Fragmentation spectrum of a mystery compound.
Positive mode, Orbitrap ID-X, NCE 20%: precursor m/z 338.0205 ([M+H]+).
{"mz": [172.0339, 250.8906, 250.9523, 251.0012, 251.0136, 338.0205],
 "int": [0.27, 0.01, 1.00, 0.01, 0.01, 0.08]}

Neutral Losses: C4H9NO (morpholine) to 250.9523
Formula: C15H16BrNOS
Smiles: c1(Br)cc(CN2CCOCC2)c(-c2ccccc2)s1
